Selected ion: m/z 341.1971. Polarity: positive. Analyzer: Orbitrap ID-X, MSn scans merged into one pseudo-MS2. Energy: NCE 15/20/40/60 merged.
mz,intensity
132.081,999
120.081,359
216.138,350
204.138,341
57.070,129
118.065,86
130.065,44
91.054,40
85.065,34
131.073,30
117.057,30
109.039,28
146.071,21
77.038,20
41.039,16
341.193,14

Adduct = [M+H]+
Neutral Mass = 340.1899
Formula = C19H24N4O2
Precursor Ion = C19H25N4O2+
Fragments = 216.138 C14H18NO+; 132.081 C9H10N+; 120.081 C8H10N+
Diagnostic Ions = 91.054 = benzyl/tropylium; 57.070 = butyl cation
Smiles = CC(C)CC(=O)N1CCc2cc(CNC(=O)c3ccnn3C)ccc21
Name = 1-METHYL-N-{[1-(3-METHYLBUTANOYL)-2,3-DIHYDRO-1H-INDOL-5-YL]METHYL}-1H-PYRAZOLE-5-CARBOXAMIDE
